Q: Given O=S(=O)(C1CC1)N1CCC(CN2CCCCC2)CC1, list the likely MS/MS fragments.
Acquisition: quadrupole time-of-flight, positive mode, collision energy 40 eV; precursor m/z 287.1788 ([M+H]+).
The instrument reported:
mz           rel_int      ion
======================================
69.071       2.3          C5H9+
84.082       4.7          C5H10N+
96.081       11.6         C6H10N+
98.097       36.5         C6H12N+
105.001      2.7          C3H5O2S+
109.089      4.3          C7H11N+
110.097      3.3          C7H12N+
134.028      6.5          C4H8NO2S+
138.128      100.0        C9H16N+
148.043      3.7          C5H10NO2S+
202.090      75.4         C9H16NO2S+
287.180      2.0          C14H27N2O2S+
